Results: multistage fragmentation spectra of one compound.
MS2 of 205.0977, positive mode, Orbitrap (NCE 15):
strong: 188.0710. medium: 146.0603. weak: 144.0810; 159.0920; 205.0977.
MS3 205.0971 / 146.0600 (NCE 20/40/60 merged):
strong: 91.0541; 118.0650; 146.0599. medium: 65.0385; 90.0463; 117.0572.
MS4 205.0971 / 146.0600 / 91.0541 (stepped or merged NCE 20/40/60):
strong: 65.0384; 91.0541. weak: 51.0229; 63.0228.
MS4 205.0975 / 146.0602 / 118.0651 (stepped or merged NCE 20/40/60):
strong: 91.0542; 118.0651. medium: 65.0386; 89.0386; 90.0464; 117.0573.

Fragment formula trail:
C11H13N2O2+, minus C2H5NO gives C9H8NO+, minus C2HNO gives C7H7+
C11H13N2O2+, minus C2H5NO gives C9H8NO+, minus CO gives C8H8N+
Question: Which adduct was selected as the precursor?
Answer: [M+H]+
Question: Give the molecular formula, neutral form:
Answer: C11H12N2O2
Question: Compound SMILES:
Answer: NC(Cc1c[nH]c2ccccc12)C(=O)O
Question: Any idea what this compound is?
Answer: tryptophan
